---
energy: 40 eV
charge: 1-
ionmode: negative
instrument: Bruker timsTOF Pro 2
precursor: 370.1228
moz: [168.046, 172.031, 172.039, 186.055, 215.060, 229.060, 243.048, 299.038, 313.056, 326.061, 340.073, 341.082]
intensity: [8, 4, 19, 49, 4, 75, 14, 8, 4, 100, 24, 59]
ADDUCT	[M-H]-
NEUTRAL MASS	371.1304
FORMULA	C19H21N3O3S
SMILES	C(=O)(NCc1nc(C)cs1)c1cc2c(OCC)cc3c(c2[nH]1)OC(C)C3
